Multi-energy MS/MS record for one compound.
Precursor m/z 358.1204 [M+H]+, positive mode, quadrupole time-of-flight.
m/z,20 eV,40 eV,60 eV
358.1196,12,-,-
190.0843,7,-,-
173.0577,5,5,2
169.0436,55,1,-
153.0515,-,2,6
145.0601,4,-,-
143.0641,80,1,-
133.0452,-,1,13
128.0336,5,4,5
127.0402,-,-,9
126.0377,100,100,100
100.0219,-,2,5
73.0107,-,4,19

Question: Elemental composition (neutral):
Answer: C16H18F3N3OS
Question: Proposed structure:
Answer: Cc1csc(C(C)NC(=O)NCc2ccccc2CC(F)(F)F)n1
